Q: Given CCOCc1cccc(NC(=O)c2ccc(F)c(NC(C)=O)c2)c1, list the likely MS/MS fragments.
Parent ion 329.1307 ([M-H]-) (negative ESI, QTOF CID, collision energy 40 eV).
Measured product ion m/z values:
# big peaks, >30%
132.046
# mid-size peaks, 5-30%
131.038 150.093 152.053 309.125
# small peaks, <5%
102.036 110.040 118.029 287.121
Collision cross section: 186.5
